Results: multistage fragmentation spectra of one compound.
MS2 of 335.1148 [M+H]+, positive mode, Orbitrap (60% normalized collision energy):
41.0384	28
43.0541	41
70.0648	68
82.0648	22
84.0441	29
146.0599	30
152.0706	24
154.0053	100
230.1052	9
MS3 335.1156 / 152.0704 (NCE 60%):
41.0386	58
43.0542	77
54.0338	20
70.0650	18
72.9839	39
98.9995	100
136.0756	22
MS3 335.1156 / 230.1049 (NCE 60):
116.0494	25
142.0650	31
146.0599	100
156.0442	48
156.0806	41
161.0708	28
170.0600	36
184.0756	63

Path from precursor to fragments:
C17H20ClN2O3+, minus C9H10ClNO gives C8H10NO2+
C17H20ClN2O3+, minus C4H6ClO gives C13H14N2O2+
- Elemental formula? C17H19ClN2O3
- What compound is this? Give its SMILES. Cc1nc(C(C)C)oc1C(=O)N1CC(C)Oc2c(Cl)cccc21
- Name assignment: 8-chloro-2-methyl-4-[4-methyl-2-(propan-2-yl)-1,3-oxazole-5-carbonyl]-3,4-dihydro-2H-1,4-benzoxazine
